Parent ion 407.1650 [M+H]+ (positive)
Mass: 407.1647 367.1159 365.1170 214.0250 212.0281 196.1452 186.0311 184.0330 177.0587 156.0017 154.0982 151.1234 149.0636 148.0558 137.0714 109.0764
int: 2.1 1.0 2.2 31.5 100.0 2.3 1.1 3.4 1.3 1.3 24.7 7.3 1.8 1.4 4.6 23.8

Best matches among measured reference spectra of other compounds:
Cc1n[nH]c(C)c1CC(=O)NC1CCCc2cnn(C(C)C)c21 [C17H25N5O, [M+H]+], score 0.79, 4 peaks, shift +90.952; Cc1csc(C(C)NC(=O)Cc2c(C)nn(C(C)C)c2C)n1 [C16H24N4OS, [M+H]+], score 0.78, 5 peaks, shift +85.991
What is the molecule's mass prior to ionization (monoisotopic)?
406.1572
Proposed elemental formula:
C20H24ClFN4O2
Precursor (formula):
C20H25ClFN4O2+
What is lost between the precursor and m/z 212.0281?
C10H17N3O
Top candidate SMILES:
Cc1nn(C(C)C)c(C)c1CC(=O)NC1CC(=O)N(c2ccc(Cl)c(F)c2)C1
Name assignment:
N-[1-(4-chloro-3-fluorophenyl)-5-oxopyrrolidin-3-yl]-2-[3,5-dimethyl-1-(propan-2-yl)-1H-pyrazol-4-yl]acetamide
Which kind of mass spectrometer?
Bruker timsTOF Pro 2
CE:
40 eV
CCS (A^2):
189.3
